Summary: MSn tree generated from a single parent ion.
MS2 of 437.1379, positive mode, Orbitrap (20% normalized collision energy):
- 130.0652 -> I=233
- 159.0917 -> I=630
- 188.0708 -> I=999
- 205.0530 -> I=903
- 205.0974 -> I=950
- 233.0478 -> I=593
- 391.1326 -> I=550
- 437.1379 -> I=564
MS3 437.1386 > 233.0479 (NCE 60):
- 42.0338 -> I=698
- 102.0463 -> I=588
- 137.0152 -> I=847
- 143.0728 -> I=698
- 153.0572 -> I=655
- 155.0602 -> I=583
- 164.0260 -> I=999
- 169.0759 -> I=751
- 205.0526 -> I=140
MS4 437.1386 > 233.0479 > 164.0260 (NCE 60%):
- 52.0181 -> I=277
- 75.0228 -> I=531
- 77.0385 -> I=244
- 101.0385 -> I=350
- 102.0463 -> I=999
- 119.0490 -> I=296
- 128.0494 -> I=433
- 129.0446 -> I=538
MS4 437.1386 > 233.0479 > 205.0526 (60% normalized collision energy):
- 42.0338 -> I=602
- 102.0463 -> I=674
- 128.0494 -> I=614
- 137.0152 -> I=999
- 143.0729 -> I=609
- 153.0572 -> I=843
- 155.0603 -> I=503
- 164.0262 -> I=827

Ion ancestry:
C23H22ClN4O3+ -(C11H12N2O2)-> C12H10ClN2O+ -(CO)-> C11H10ClN2+
1. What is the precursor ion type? [M+H]+
2. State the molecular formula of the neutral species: C23H21ClN4O3
3. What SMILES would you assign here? Cc1[nH]nc(-c2ccc(Cl)cc2)c1CC(=O)NC(Cc1c[nH]c2ccccc12)C(=O)O
